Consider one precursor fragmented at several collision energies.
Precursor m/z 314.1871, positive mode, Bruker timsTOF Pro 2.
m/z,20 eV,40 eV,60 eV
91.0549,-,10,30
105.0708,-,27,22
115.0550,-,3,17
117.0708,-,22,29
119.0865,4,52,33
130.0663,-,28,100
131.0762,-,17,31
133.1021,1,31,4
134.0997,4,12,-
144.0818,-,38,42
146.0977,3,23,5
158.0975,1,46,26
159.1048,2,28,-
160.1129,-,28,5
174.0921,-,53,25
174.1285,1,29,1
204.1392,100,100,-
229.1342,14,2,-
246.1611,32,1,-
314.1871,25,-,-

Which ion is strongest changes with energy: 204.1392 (C13H18NO+) at the low end, 130.0663 (C9H8N+) at the high end.
- Ion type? [M+H]+
- Molecular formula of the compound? C18H23N3O2
- Elucidated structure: CCc1ccc(C2CN(Cc3noc(C4CC4)n3)CCO2)cc1
